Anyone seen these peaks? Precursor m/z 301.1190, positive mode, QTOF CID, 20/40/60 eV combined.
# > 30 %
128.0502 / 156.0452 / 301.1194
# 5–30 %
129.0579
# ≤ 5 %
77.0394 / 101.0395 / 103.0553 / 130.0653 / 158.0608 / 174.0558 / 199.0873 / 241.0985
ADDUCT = [M+H]+
FORMULA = C16H16N2O4
SMILES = O=C(O)CC1COCCN1C(=O)c1cncc2ccccc12
